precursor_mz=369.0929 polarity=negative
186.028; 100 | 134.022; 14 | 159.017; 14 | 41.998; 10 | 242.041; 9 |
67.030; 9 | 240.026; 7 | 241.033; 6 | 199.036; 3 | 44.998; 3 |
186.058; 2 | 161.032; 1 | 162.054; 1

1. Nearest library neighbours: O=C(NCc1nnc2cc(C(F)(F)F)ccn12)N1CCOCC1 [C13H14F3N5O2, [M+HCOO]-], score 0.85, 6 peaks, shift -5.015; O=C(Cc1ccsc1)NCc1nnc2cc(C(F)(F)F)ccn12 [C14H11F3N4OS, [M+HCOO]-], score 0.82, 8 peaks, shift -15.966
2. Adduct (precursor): [M+HCOO]-
3. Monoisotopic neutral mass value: 324.0946
4. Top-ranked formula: C13H11F3N6O
5. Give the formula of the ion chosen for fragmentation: C14H12F3N6O3-
6. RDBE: 10
7. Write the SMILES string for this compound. O=C(Cn1ccnc1)NCc1nnc2cc(C(F)(F)F)ccn12
8. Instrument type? Orbitrap ID-X
9. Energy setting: NCE 60
